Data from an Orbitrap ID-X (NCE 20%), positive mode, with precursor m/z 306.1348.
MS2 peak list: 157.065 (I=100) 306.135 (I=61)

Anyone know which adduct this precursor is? [M+H]+. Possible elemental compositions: C17H15N5O (-0.4 ppm), C9H19N7O3S (+1.7 ppm), C11H20ClF4N3 (-2.2 ppm); 16 CHNOPSFCl formulas within 5 ppm. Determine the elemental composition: C17H15N5O. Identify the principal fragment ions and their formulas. 157.065 C11H9O+. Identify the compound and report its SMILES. Cc1cc(NCc2ccc(-c3ccoc3)cc2)n2ncnc2n1.
